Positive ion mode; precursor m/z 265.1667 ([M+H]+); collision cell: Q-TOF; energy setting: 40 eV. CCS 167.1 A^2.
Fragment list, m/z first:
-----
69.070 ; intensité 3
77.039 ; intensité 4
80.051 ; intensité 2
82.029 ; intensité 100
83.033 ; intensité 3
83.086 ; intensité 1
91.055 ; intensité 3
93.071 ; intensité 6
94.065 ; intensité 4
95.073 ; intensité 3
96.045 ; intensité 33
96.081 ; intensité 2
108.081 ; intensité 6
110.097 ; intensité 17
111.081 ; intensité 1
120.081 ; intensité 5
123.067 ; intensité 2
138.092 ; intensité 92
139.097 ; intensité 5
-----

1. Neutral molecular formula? C13H20N4O2
2. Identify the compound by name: 3-{1-[(2-tert-butyl-1,3-oxazol-4-yl)methyl]-1H-1,2,3-triazol-4-yl}propan-1-ol
3. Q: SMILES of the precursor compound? CC(C)(C)c1nc(Cn2cc(CCCO)nn2)co1
